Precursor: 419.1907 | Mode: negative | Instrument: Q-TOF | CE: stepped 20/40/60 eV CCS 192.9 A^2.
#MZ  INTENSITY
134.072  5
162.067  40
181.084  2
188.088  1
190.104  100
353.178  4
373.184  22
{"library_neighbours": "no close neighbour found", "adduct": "[M+HCOO]-", "formula": "C20H24F2N4O", "groups": "amide, benzene ring, aryl fluoride", "smiles": "C1CC(C(=O)NCC2(c3cccc(F)c3F)CCCC2)Cn2c(C)nnc21"}
